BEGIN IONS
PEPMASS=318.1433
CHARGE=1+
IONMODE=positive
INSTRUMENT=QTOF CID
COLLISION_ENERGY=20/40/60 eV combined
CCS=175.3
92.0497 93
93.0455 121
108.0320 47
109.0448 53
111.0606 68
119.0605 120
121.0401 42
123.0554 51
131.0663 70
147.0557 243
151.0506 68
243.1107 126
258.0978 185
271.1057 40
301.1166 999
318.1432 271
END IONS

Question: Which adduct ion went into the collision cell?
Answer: [M+H]+
Question: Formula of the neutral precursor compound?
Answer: C14H18F3N3O2
Question: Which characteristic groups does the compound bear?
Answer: amide; methoxy; aniline nitrogen; pyridine; trifluoromethyl
Question: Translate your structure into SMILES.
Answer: C1(Nc2cnc(OC)c(C(N)=O)c2)CCC(C(F)(F)F)CC1
